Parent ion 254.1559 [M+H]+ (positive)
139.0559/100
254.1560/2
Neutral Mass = 253.1478
Formula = C14H20FNO2
Smiles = COc1ccc(CNC(C)C2CCCO2)cc1F
Name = [(3-fluoro-4-methoxyphenyl)methyl][1-(oxolan-2-yl)ethyl]amine
Instrument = Bruker timsTOF Pro 2
Collision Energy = 20 eV
